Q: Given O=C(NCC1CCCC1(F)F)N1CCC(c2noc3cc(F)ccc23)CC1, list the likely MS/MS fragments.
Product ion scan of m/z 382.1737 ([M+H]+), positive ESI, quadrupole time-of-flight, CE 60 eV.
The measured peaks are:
mz,intensity
94.065,46
95.073,45
109.045,25
133.045,27
138.036,46
141.058,19
148.057,20
149.040,52
150.036,40
156.081,34
159.061,33
161.064,24
162.048,28
163.055,24
175.056,38
176.065,100
188.051,44
189.058,26
202.067,29
204.083,58
